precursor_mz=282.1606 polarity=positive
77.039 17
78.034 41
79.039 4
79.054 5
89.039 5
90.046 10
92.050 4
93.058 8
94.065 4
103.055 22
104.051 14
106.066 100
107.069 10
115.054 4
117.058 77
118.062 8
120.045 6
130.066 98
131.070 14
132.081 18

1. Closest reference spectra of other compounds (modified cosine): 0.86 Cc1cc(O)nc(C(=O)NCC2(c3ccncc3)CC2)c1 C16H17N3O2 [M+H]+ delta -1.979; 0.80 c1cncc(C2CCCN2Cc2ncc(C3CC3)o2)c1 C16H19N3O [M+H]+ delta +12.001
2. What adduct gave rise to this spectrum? [M+H]+
3. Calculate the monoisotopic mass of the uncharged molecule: 281.1528
4. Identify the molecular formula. C17H19N3O
5. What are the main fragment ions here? 132.081 C9H10N+, 130.066 C9H8N+, 117.058 C8H7N+, 106.066 C7H8N+, 104.051 C7H6N+, 103.055 C8H7+, 78.034 C5H4N+, 77.039 C6H5+
6. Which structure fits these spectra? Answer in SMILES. O=C(NCCc1ccccn1)C1(c2ccncc2)CCC1
7. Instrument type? Bruker timsTOF Pro 2
8. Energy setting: 60 eV
9. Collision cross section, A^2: 169.0
